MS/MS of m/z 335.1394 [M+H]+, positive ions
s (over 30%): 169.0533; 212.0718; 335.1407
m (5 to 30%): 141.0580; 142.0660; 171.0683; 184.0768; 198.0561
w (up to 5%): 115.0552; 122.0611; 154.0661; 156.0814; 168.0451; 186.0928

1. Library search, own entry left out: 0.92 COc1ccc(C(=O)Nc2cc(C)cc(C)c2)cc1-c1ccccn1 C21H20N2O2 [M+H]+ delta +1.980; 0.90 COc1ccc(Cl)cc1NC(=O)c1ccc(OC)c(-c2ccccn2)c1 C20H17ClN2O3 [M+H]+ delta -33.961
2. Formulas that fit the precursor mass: C20H18N2O3 (+1.1 ppm), C11H24ClFN2O6 (+4.3 ppm), C10H25ClFN4O3P (-4.7 ppm), C12H23ClN6OS (-6.4 ppm); 65 CHNOPSFCl formulas within 10 ppm
3. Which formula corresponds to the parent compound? C20H18N2O3
4. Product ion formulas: 212.0718 C13H10NO2+, 198.0561 C12H8NO2+, 184.0768 C12H10NO+, 171.0683 C11H9NO+, 169.0533 C11H7NO+, 142.0660 C10H8N+, 141.0580 C10H7N+, 122.0611 C7H8NO+
5. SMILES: COc1ccc(C(=O)Nc2ccc(O)c(C)c2)cc1-c1ccccn1
6. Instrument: Bruker timsTOF Pro 2
7. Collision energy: stepped 20/40/60 eV
8. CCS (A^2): 189.2
